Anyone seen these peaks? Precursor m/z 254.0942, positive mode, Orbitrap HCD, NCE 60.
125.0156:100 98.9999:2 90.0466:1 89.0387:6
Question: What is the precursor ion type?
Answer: [M+H]+
Question: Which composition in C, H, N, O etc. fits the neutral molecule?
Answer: C13H16ClNO2
Question: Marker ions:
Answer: 125.0156 = chlorobenzyl
Question: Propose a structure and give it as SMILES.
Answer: O=C(O)C1CCCN(Cc2ccccc2Cl)C1
